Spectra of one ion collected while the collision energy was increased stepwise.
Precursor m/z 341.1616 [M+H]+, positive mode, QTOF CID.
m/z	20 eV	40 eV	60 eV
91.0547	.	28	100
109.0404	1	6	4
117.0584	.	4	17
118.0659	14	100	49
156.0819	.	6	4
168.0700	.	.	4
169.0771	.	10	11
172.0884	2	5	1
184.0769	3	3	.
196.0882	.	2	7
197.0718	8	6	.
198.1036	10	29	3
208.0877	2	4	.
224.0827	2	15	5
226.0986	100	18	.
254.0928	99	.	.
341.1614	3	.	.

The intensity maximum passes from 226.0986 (C13H12N3O+) at low energy to 91.0547 (C7H7+) at high energy.
Q: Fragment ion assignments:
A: 254.0928 C14H12N3O2+, 226.0986 C13H12N3O+, 224.0827 C13H10N3O+, 198.1036 C12H12N3+, 118.0659 C8H8N+, 117.0584 C8H7N+, 91.0547 C7H7+
Q: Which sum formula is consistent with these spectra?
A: C18H20N4O3
Q: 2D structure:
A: c1ccc(NCc2nc(-c3ccoc3)no2)c(CN2CCOCC2)c1
Q: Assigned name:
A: N-{[3-(furan-3-yl)-1,2,4-oxadiazol-5-yl]methyl}-2-[(morpholin-4-yl)methyl]aniline
